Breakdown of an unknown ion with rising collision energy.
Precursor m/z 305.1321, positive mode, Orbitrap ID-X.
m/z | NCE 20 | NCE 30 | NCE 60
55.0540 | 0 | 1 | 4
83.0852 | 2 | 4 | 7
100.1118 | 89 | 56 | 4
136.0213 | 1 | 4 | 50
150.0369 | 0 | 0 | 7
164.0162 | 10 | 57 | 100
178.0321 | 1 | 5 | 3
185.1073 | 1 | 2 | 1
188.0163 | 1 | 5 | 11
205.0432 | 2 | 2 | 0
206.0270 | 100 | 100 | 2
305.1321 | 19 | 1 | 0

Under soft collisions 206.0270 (C10H8NO2S+) leads; under hard collisions 164.0162 (C8H6NOS+) leads.
{"adduct": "[M+H]+", "fragments": "206.0270 C10H8NO2S+, 188.0163 C10H6NOS+, 164.0162 C8H6NOS+, 136.0213 C7H6NS+, 100.1118 C6H14N+", "formula": "C16H20N2O2S", "smiles": "O=C(CC1Sc2ccccc2NC1=O)NC1CCCCC1"}
